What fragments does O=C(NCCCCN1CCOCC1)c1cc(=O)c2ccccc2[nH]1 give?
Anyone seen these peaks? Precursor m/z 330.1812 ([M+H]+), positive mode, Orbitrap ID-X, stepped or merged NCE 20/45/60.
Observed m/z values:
55.0540 | 11 (C4H7+),
72.0805 | 2 (C4H10N+),
73.0645 | 3 (C4H9O+),
98.0961 | 2 (C6H12N+),
100.0754 | 6 (C5H10NO+),
142.1223 | 48 (C8H16NO+),
144.0442 | 3 (C9H6NO+),
146.0595 | 3 (C9H8NO+),
162.0547 | 70,
171.0551 | 33 (C10H7N2O+),
190.0496 | 9,
201.0657 | 16 (C11H9N2O2+),
225.1023 | 6 (C14H13N2O+),
243.1127 | 45 (C14H15N2O2+),
256.1081 | 4 (C14H14N3O2+),
274.1186 | 4,
330.1813 | 100 (C18H24N3O3+)
